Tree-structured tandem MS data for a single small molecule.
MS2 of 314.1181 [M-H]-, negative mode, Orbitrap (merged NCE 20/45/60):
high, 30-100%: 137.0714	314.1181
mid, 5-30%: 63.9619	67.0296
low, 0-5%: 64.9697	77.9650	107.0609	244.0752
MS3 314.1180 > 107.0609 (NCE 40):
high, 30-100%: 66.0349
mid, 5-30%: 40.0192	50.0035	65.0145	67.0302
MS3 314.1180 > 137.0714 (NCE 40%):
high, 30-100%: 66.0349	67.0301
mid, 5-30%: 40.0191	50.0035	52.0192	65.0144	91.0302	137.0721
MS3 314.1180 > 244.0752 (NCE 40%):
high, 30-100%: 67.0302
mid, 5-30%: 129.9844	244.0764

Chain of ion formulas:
C13H20N3O4S- -(C7H13NO4S)-> C6H7N2-
C13H20N3O4S- -(C6H11NO3S)-> C7H9N2O-
C13H20N3O4S- -(C4H6O)-> C9H14N3O3S-
Molecular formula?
C13H21N3O4S
Enter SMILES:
O=S(=O)(NC1CCC(O)CC1)c1cnn(C2CCOC2)c1
